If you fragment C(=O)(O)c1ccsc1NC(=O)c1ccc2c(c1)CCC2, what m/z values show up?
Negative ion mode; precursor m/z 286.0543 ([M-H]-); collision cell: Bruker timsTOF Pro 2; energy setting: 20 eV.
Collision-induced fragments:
96.999 <29>; 161.061 <70>; 240.049 <52>; 242.065 <1000>; 286.055 <714>
